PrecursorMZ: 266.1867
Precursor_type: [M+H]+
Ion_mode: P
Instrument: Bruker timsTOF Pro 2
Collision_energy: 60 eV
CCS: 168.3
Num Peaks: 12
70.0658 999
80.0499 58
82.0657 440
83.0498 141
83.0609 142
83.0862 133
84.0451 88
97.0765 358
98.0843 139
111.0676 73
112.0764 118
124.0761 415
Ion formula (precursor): C14H24N3O2+. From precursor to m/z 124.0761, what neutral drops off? C7H14N2O. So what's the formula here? C14H23N3O2. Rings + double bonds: 5. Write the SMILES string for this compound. Cc1nc(CCNC(=O)NC2CCCCC2)c(C)o1. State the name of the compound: 1-cyclohexyl-3-[2-(2,5-dimethyl-1,3-oxazol-4-yl)ethyl]urea.
